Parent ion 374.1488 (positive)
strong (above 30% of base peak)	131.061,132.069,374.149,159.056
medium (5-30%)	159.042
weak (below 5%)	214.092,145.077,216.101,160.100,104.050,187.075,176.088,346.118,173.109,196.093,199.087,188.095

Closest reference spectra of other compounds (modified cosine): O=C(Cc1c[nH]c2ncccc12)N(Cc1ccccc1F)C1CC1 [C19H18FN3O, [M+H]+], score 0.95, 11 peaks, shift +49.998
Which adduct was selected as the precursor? [M+H]+
Candidate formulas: C13H21FN7O3P (-3.3 ppm), C20H18F3N3O (+3.6 ppm), C15H27F3NO2PS (-9.9 ppm); 86 CHNOPSFCl formulas within 10 ppm
Formula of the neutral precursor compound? C20H18F3N3O
What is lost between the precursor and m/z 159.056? C11H12F3N
Best-matching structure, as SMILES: O=C(Cc1c[nH]c2ncccc12)N(Cc1ccccc1C(F)(F)F)C1CC1
Assigned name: N-cyclopropyl-2-{1H-pyrrolo[2,3-b]pyridin-3-yl}-N-{[2-(trifluoromethyl)phenyl]methyl}acetamide
Which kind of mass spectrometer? Bruker timsTOF Pro 2
CE: 40 eV
